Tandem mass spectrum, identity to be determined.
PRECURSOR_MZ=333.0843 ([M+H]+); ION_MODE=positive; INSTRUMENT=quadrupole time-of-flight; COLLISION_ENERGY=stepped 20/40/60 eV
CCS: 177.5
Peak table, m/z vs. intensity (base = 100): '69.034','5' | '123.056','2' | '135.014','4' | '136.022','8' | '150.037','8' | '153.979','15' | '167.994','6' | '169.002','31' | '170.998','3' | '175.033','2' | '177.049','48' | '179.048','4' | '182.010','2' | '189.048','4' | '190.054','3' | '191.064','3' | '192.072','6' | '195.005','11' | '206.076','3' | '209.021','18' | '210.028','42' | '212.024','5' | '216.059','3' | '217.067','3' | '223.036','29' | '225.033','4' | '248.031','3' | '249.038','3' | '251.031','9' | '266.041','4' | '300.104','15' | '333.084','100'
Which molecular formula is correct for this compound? C15H16N4OS2
Resolved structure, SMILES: Cc1nc(SCc2nnc(C3CC3)o2)c2c(C)c(C)sc2n1
